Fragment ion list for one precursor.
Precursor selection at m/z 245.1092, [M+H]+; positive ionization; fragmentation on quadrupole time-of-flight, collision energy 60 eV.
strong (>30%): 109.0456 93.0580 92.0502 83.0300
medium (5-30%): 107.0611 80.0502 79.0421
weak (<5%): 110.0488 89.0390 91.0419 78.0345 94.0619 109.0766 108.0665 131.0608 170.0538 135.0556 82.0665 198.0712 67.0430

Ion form [M+H]+; neutral M computed as 245.1092 - 1.0073 = 244.1019.
Taking C14H13FN2O from the 14 candidates at 10 ppm (+3.0 ppm error, RDBE 9).
Fragment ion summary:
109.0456 C7H6F+, loss of C7H8N2O; fluorobenzyl
89.0390 C7H5+, loss of C7H9FN2O
79.0421 C5H5N+, loss of C9H9FNO
For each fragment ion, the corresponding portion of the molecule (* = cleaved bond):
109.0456 *Cc1ccc(F)cc1
89.0390 *Cc1ccc(*)cc1
79.0421 *c1cccnc1
The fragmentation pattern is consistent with c1(CNC(=O)Cc2ccc(F)cc2)cccnc1, formula C14H13FN2O.
